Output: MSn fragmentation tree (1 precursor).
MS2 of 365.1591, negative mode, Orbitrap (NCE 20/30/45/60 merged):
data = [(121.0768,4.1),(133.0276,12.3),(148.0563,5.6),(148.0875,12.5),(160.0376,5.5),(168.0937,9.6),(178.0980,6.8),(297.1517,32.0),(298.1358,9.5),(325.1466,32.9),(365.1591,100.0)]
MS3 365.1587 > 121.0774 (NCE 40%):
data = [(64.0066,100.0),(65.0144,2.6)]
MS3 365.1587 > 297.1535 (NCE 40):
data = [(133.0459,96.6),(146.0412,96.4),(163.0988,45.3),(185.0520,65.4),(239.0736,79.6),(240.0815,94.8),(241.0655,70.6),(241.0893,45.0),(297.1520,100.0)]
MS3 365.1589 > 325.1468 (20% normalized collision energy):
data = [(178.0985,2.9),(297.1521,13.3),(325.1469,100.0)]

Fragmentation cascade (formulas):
C18H20F3N4O- -(C11H11F3N2O)-> C7H9N2-
C18H20F3N4O- -(F2H2)-> C18H18FN4O-
adduct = [M-H]-
formula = C18H21F3N4O
smiles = CC(C)Cn1ncc(NC(=O)N2CCc3cc(F)ccc3C2)c1C(F)F
